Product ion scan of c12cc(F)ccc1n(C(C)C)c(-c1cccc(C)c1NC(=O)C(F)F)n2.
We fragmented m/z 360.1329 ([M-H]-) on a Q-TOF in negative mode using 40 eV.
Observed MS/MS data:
Abundant (above 30% of base peak): [250.079, 266.074, 300.076, 318.087]
Less abundant (5-30%): [255.075, 265.067, 280.070, 360.133]
CCS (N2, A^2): 178.9
